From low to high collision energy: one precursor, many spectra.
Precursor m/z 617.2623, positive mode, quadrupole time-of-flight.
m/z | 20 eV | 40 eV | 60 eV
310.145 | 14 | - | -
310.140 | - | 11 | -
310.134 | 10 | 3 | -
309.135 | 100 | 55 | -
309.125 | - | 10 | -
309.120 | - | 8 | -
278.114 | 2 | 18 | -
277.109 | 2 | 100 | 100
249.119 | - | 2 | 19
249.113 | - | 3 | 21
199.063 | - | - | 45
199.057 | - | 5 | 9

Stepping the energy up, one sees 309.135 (C17H17N4O2+) lose its lead to 277.109 (C16H13N4O+).
Question: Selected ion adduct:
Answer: [2M+H]+
Question: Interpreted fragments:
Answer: 309.135 C17H17N4O2+; 277.109 C16H13N4O+; 249.113 C15H13N4+; 199.063 C10H7N4O+
Question: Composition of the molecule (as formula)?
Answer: C17H16N4O2
Question: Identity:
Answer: 2-methoxy-2-phenyl-N-[3-(4H-1,2,4-triazol-3-yl)phenyl]acetamide
Question: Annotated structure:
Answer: COC(C(=O)Nc1cccc(-c2nnc[nH]2)c1)c1ccccc1
